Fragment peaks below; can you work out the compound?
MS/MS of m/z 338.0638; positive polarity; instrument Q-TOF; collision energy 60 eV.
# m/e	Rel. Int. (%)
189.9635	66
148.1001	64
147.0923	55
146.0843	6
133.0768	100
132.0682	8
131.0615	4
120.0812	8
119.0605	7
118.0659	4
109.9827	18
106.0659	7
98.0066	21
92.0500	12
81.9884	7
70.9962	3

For [M+H]+ the neutral molecule weighs 338.0638 - 1.0073 = 337.0565.
Formula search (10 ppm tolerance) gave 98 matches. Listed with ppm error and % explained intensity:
C14H13ClFN5S +0.3 ppm, 100%
C11H16FN3O4S2 -0.3 ppm, 100%
C14H15N3O3S2 +3.1 ppm, 100%
In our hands C14H15N3O3S2 and C14H13ClFN5S covered the product ions equally; we went with C14H15N3O3S2 (+3.1 ppm, RDBE 9).
With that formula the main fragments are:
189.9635 C5H4NO3S2+, loss of C9H12N2
148.1001 C9H12N2+, loss of C5H4NO3S2
147.0923 C9H11N2+, loss of C5H5NO3S2
133.0768 C8H9N2+, loss of C6H7NO3S2
132.0682 C8H8N2+, loss of C6H8NO3S2
120.0812 C8H10N+, loss of C6H6N2O3S2
119.0605 C7H7N2+, loss of C7H9NO3S2
98.0066 C4H4NS+, loss of C10H12N2O3S
92.0500 C6H6N+, loss of C8H10N2O3S2
Suggested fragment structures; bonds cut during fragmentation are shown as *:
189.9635 *C(=O)c1csc(S(N)(=O)=O)c1
148.1001 *N1CCN(C)c2ccccc21
147.0923 *N1CCN(C)c2ccccc21
133.0768 *N1CCN(*)c2ccccc21
Best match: 4-(4-methyl-1,2,3,4-tetrahydroquinoxaline-1-carbonyl)thiophene-2-sulfonamide (C14H15N3O3S2), SMILES CN1CCN(C(=O)c2csc(S(N)(=O)=O)c2)c2ccccc21
